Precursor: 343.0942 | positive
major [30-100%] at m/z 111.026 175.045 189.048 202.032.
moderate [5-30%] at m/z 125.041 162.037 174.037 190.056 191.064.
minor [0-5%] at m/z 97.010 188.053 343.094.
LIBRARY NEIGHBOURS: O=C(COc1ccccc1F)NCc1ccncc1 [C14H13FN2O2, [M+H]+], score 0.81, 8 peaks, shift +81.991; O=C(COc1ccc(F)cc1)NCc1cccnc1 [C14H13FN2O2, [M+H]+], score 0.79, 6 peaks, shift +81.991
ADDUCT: [M+H]+
FORMULA: C18H18N2OS2
FRAGMENTS: 202.032 C11H8NOS+; 191.064 C10H11N2S+; 190.056 C10H10N2S+; 189.048 C10H9N2S+; 175.045 C10H9NS+; 174.037 C10H8NS+; 162.037 C9H8NS+; 111.026 C6H7S+
SMILES: Cc1ccsc1CCC(=O)NCc1ccnc(-c2ccsc2)c1
INSTRUMENT: Orbitrap ID-X
COLLISION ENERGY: NCE 60
